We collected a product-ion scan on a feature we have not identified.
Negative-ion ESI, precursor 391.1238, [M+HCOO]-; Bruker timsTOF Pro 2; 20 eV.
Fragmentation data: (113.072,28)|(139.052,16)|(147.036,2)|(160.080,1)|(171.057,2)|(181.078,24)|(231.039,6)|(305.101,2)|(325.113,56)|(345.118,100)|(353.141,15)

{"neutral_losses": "CH2O2 (formic acid from the adduct) to 345.118", "formula": "C14H17F3N4O3", "groups": "amide; urea; pyridine; pyrrolidine; trifluoromethyl", "name": "N1-{[2-(2,2,2-trifluoroethoxy)pyridin-3-yl]methyl}pyrrolidine-1,3-dicarboxamide", "smiles": "O=C(N)C1CCN(C(=O)NCc2cccnc2OCC(F)(F)F)C1"}
